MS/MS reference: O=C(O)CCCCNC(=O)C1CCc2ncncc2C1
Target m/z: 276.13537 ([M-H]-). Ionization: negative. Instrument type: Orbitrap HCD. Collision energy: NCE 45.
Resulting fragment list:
intense (30-100%): [116.07117	131.06088	133.07652]
moderate (5-30%): [41.99806	117.04533	159.05550	176.08220	232.14473]
